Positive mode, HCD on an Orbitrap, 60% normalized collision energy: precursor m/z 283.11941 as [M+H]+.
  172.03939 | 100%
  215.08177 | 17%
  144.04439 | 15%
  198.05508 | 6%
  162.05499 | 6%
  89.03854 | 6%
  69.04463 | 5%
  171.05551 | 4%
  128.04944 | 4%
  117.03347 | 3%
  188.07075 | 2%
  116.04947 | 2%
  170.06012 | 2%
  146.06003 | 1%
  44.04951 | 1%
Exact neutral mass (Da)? 282.1117
What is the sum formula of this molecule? C15H14N4O2
Best-matching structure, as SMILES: O=C(NCCn1ccnc1)c1c[nH]c(=O)c2ccccc12
What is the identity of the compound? EiM08-40244
